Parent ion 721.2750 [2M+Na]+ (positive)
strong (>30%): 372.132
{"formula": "C20H19N3O3", "fragments": "372.132 C20H19N3NaO3+", "instrument": "Bruker timsTOF Pro 2", "collision_energy": "20 eV", "ccs": "264.9"}
